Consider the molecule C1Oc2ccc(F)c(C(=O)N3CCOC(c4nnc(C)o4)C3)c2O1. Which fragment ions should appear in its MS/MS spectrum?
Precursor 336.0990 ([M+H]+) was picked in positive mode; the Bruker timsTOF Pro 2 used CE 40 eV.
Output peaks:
Peak m/z	RA	Ion
167.0148	1.00	C8H4FO3+
139.0200	0.12	C7H4FO2+
83.0295	0.07	C5H4F+
Ion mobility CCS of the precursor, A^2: 167.9
